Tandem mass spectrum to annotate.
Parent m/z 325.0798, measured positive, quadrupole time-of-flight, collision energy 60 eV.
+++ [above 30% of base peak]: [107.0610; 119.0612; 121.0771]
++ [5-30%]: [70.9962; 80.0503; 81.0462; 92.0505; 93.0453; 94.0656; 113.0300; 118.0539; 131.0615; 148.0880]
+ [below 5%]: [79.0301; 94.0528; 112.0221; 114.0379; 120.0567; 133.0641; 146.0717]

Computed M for [M+H]+: 325.0798 - 1.0073 = 324.0725
Taking C13H16N4O2S2 from the 90 candidates at 10 ppm (+3.3 ppm error, RDBE 8).
Main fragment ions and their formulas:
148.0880 C8H10N3+, loss of C5H7NO2S2
131.0615 C8H7N2+, loss of C5H10N2O2S2
121.0771 C7H9N2+, loss of C6H8N2O2S2
119.0612 C7H7N2+, loss of C6H10N2O2S2
118.0539 C7H6N2+, loss of C6H11N2O2S2
113.0300 C5H7NS+, loss of C8H10N3O2S
107.0610 C6H7N2+, loss of C7H10N2O2S2
92.0505 C6H6N+, loss of C7H11N3O2S2
81.0462 C4H5N2+, loss of C9H12N2O2S2
Observed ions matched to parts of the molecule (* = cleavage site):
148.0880 *N1CCC(c2ncccn2)C1
131.0615 *CCC(C*)c1ncccn1
113.0300 *c1sc(C)nc1C
81.0462 *c1ncccn1
Our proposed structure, Cc1nc(C)c(S(=O)(=O)N2CCC(c3ncccn3)C2)s1, matches the formula C13H16N4O2S2.
